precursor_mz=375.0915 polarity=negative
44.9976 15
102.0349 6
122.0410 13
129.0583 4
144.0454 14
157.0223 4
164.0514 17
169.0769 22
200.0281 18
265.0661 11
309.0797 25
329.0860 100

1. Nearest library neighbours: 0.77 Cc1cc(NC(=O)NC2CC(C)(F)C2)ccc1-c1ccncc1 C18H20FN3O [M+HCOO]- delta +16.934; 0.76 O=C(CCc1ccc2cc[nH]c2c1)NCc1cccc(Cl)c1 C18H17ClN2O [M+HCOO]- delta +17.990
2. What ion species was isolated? [M+HCOO]-
3. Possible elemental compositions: C11H18N6O2S2 (+0.1 ppm), C10H17ClF6N2O (-0.2 ppm), C18H16ClFN2O (-0.7 ppm), C14H17F2N2O3P (-3.6 ppm), C10H22N2O6S2 (+4.1 ppm); 38 CHNOPSFCl formulas within 5 ppm
4. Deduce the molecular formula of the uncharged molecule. C18H16ClFN2O
5. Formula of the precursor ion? C19H17ClFN2O3-
6. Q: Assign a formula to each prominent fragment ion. 329.0860 C18H15ClFN2O-; 309.0797 C18H14ClN2O-; 200.0281 C9H8ClFNO-; 169.0769 C11H9N2-; 164.0514 C9H7FNO-; 144.0454 C9H6NO-; 122.0410 C7H5FN-; 102.0349 C7H4N-
7. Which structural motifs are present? amide; benzene ring; indole; aryl fluoride; aryl chloride
8. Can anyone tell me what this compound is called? N-[(3-CHLORO-4-FLUOROPHENYL)METHYL]-3-(1H-INDOL-5-YL)PROPANAMIDE
9. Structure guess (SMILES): O=C(CCc1ccc2[nH]ccc2c1)NCc1ccc(F)c(Cl)c1
10. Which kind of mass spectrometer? Orbitrap ID-X, MSn scans merged into one pseudo-MS2
11. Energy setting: NCE 15/20/40/60 merged
